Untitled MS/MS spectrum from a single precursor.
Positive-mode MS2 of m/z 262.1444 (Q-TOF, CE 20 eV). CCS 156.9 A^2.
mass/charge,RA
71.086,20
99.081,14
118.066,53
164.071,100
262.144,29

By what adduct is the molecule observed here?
[M+H]+
Give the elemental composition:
C15H19NO3
Does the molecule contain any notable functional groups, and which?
carboxylic acid; amide; benzene ring
Predicted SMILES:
CC(C)C(C)C(=O)N1CC(C(=O)O)c2ccccc21
